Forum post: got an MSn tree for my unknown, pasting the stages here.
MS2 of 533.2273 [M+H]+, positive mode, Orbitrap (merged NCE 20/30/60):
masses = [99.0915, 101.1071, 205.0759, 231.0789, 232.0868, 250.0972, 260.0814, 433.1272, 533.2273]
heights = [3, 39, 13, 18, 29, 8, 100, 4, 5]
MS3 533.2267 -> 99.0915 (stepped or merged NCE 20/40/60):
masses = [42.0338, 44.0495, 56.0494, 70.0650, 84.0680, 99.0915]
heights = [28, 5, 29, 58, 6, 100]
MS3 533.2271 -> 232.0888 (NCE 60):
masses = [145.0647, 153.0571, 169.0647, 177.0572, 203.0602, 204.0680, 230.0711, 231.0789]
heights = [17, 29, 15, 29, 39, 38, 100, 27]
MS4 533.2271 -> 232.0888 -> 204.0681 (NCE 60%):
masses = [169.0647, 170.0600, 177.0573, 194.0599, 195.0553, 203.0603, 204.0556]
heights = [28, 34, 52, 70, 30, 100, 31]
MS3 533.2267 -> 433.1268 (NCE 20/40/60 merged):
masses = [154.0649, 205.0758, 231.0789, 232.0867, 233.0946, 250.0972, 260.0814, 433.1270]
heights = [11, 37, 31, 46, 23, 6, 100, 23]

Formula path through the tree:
C29H28F3N6O+ -(C24H17F3N4O)-> C5H11N2+
C29H28F3N6O+ -(C5H12N2)-> C24H16F3N4O+
formula: C29H27F3N6O
name: Ponatinib
smiles: Cc1ccc(C(=O)Nc2ccc(CN3CCN(C)CC3)c(C(F)(F)F)c2)cc1C#Cc1cnc2cccnn12
